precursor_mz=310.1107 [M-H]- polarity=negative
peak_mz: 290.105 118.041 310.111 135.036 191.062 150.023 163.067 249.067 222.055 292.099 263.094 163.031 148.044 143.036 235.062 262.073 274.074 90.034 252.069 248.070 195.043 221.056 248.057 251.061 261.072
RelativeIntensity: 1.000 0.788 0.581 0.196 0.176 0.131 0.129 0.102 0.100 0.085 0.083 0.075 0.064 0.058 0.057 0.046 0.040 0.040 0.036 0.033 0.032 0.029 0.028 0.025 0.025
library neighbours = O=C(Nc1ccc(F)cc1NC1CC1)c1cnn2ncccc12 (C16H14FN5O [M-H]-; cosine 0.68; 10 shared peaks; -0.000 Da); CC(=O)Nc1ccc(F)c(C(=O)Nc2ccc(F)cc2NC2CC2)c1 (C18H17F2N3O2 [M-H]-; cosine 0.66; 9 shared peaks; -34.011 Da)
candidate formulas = C16H14FN5O (-0.8 ppm), C12H22FNO5S (-7.4 ppm), C8H18F5N5S (-7.5 ppm); 37 CHNOPSFCl formulas within 10 ppm
formula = C16H14FN5O
fragments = 290.105 C16H12N5O-, 191.062 C10H8FN2O-, 163.067 C9H8FN2-, 135.036 C7H4FN2-, 118.041 C6H4N3-
neutral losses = FH (hydrogen fluoride) to 290.105
smiles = O=C(Nc1c(F)cccc1NC1CC1)c1cnn2ncccc12
instrument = Bruker timsTOF Pro 2
collision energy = 20/40/60 eV combined
ccs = 183.6
